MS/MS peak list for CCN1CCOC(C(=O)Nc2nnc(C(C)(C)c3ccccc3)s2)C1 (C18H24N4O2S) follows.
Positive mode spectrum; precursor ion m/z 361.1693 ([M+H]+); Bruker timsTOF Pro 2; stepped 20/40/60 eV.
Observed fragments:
strong (>30%): 114.0920 361.1707
medium (5-30%): 84.0816 86.0974 119.0862 220.0910
weak (<5%): 91.0550 102.0130 142.0868
